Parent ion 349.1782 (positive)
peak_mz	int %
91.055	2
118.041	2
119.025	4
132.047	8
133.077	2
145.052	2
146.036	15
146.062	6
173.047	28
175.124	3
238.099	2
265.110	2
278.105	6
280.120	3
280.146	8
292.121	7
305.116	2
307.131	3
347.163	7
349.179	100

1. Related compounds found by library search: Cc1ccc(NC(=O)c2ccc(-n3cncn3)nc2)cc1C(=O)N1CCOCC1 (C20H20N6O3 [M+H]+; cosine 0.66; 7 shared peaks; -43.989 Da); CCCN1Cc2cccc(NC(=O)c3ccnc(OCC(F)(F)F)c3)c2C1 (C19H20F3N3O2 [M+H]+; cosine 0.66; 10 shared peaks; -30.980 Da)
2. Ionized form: [M+H]+
3. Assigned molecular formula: C19H20N6O
4. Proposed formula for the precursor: C19H21N6O+
5. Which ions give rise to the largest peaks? 292.121 C16H14N5O+; 280.146 C17H18N3O+; 278.105 C15H12N5O+; 173.047 C8H5N4O+; 146.062 C9H8NO+
6. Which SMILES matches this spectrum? CCCN1Cc2cccc(NC(=O)c3ccc(-n4cncn4)nc3)c2C1
7. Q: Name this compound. N-(2-propyl-2,3-dihydro-1H-isoindol-4-yl)-6-(1H-1,2,4-triazol-1-yl)pyridine-3-carboxamide
8. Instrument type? Bruker timsTOF Pro 2
9. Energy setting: 20/40/60 eV combined
10. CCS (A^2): 194.3
